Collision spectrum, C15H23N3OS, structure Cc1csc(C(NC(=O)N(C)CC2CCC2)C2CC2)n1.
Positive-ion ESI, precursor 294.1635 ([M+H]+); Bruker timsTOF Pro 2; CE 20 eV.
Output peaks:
294.1644   4 = C15H24N3OS+; 197.0553   3; 195.0591   59 = C9H11N2OS+; 152.0532   100 = C8H10NS+; 150.0381   4 = C8H8NS+; 100.1125   19 = C6H14N+
CCS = 169.8
